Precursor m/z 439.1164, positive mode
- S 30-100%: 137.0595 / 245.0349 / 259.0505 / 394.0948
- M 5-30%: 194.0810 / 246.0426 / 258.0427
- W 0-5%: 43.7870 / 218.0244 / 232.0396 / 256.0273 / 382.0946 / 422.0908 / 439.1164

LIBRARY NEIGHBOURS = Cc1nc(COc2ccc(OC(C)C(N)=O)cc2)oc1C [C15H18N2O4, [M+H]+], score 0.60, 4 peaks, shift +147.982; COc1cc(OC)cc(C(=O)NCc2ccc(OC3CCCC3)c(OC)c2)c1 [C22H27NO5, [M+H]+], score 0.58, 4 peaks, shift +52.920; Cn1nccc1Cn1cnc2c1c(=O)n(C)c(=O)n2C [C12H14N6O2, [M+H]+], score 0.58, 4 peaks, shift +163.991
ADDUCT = [M+H]+
NEUTRAL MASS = 438.1095
CANDIDATE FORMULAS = C22H19ClN4O4 (-0.8 ppm), C16H24Cl2F4N2O3 (-2.0 ppm), C15H24ClN4O7P (+4.6 ppm), C14H26Cl2F2N4O3S (+4.7 ppm); 145 CHNOPSFCl formulas within 5 ppm
FORMULA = C22H19ClN4O4
FRAGMENTS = 394.0948 C21H17ClN3O3+; 258.0427 C13H9ClN3O+; 137.0595 C8H9O2+
SMILES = COc1cc(CNc2ccc(Cl)c(-c3nc4ncccc4o3)c2)ccc1OCC(N)=O
INSTRUMENT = Orbitrap ID-X
COLLISION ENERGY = NCE 45%
